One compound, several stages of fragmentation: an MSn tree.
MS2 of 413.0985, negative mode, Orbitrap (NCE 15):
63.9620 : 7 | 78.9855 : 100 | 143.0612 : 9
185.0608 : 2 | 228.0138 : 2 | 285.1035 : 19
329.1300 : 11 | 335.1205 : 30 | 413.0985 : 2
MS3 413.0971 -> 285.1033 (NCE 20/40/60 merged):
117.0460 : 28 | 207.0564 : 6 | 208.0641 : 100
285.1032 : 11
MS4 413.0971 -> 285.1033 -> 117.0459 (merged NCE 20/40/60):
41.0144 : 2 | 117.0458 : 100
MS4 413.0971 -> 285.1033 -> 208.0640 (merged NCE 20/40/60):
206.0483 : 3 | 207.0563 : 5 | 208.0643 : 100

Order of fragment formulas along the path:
C21H18FN2O4S- -(C2H5FO3S)-> C19H13N2O-
Adduct: [M-H]-
Formula: C21H19FN2O4S
Name: 2-[2-fluoro(methylsulfonyl)anilino]-N-(4-phenoxyphenyl)acetamide
Smiles: CS(=O)(=O)N(CC(=O)Nc1ccc(Oc2ccccc2)cc1)c1ccccc1F
